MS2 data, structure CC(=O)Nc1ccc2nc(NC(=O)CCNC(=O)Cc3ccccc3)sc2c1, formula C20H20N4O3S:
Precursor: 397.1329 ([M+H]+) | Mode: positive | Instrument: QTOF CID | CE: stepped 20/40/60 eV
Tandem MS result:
strong (>30%): 208.054
medium (5-30%): 91.055 120.081 148.076 166.044 190.087 210.052 262.065 397.133
weak (<5%): 72.045 133.064 136.076 165.036 167.028 220.055
Collision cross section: 201.7
